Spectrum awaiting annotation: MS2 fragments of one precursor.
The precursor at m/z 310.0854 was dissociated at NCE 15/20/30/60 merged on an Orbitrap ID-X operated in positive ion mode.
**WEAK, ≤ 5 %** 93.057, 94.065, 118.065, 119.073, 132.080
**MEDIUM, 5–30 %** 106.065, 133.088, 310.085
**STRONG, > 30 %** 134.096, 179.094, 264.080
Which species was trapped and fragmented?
[M+H]+
Monoisotopic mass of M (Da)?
309.0783
Deduce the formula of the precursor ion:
C13H16N3O4S+
What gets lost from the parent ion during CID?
CH2O2 (formic acid (or H2O + CO)) to 264.080
Determine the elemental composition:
C13H15N3O4S
Title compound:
2-[4-(1H-imidazole-4-sulfonamido)phenyl]-2-methylpropanoic acid
Suggested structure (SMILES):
N(c1ccc(C(C)(C)C(=O)O)cc1)S(=O)(=O)c1cnc[nH]1
